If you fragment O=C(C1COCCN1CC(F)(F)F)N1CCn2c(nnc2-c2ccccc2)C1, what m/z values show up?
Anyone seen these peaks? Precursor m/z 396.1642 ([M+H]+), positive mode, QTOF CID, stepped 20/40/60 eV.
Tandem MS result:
strong (>30%): 396.1655 168.0638
medium (5-30%): 229.1093 201.1142 158.0719 140.0688 112.0375 104.0502
Collision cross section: 184.8
